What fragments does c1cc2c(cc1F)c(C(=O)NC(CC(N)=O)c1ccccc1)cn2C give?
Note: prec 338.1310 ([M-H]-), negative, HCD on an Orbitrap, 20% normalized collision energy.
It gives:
Dominant, over 30%: [58.0298 [C2H4NO-]; 146.0612 [C9H8NO-]; 191.0626 [C10H8FN2O-]; 338.1307 [C19H17FN3O2-]]
Intermediate, 5 to 30%: [41.9984 [CNO-]]
